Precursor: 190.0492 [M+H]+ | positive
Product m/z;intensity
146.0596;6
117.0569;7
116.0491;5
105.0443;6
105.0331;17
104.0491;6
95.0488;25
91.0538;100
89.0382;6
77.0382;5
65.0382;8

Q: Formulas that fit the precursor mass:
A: C8H9F2NS (-2.4 ppm), C5H7F4NO2 (+3.3 ppm), C10H7NO3 (-3.5 ppm); 4 CHNOPSFCl formulas within 5 ppm
Q: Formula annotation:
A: C10H7NO3
Q: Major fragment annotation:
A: 146.0596 C9H8NO+; 117.0569 C8H7N+; 116.0491 C8H6N+; 77.0382 C6H5+
Q: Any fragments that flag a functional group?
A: 77.0382 = phenyl
Q: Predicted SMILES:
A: O=C(O)c1cnc(-c2ccccc2)o1
Q: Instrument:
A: Orbitrap ID-X
Q: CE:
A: NCE 60
